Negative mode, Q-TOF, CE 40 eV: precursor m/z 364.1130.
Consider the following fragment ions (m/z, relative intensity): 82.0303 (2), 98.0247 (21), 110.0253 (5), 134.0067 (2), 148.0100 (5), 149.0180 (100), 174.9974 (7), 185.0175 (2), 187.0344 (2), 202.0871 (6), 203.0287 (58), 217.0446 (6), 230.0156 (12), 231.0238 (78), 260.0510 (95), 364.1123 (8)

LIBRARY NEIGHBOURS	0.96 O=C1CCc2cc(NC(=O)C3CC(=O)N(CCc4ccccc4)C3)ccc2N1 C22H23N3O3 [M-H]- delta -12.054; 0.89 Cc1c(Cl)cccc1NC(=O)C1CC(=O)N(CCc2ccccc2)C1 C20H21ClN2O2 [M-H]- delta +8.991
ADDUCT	[M-H]-
FORMULA	C20H19N3O2S
PRECURSOR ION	C20H18N3O2S-
FRAGMENTS	203.0287 C10H7N2OS-, 149.0180 C7H5N2S-, 98.0247 C4H4NO2-
RDBE	13
GROUPS	amide; lactam; benzene ring; thiazole
SMILES	C1C(=O)N(CCc2ccccc2)CC1C(=O)Nc1ccc2scnc2c1
NAME	N-(1,3-benzothiazol-5-yl)-5-oxo-1-(2-phenylethyl)pyrrolidine-3-carboxamide
